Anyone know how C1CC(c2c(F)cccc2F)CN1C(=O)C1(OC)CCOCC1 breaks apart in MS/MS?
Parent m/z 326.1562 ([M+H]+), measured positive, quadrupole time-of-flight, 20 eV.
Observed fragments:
BEGIN PEAKS
115.076 0.11 (C6H11O2+)
184.094 0.10 (C10H12F2N+)
196.094 0.20 (C11H12F2N+)
264.120 1.00 (C15H16F2NO+)
294.131 0.60 (C16H18F2NO2+)
326.157 0.17 (C17H22F2NO3+)
END PEAKS
CCS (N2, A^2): 171.7
